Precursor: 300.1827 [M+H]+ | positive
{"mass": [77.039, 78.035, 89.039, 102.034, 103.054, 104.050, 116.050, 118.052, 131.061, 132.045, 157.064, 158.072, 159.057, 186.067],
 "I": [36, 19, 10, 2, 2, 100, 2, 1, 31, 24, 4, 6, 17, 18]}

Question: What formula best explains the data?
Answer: C16H21N5O
Question: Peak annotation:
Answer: 186.067 C10H8N3O+, 132.045 C8H6NO+, 104.050 C7H6N+, 78.035 C5H4N+, 77.039 C6H5+
Question: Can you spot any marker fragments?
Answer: 77.039 = phenyl
Question: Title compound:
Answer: N-methyl-1-[3-methyl-4-(1H-1,2,4-triazol-1-yl)benzoyl]piperidin-4-amine
Question: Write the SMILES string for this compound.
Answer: C1CN(C(=O)c2ccc(-n3cncn3)c(C)c2)CCC1NC
Question: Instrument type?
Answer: Bruker timsTOF Pro 2
Question: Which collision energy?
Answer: 60 eV
Question: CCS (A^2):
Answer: 179.8
